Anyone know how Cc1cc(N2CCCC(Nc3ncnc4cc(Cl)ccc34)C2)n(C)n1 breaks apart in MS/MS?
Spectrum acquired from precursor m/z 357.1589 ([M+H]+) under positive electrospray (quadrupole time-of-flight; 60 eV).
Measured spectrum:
122.072 100 C6H8N3+
204.033 83 C10H7ClN3+
110.072 72 C5H8N3+
178.134 66 C10H16N3+
124.087 44 C6H10N3+
83.061 40 C4H7N2+
109.077 37 C6H9N2+
150.103 35 C8H12N3+
